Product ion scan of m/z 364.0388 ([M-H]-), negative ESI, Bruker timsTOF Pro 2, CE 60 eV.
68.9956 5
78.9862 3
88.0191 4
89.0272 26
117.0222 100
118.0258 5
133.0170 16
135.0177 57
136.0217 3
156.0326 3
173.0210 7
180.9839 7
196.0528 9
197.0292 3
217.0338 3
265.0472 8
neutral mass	365.0457
formula	C13H11F4N3O3S
precursor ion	C13H10F4N3O3S-
fragments	197.0292 C9H9O3S-; 180.9839 C7H3NO3S-; 135.0177 C4H2F3N2-; 117.0222 C7H3NO-; 89.0272 C6H3N-; 88.0191 C6H2N-; 78.9862 CH3O2S-; 68.9956 CF3-
smiles	CS(=O)(=O)c1ccc(F)c(NC(=O)Cn2ccc(C(F)(F)F)n2)c1
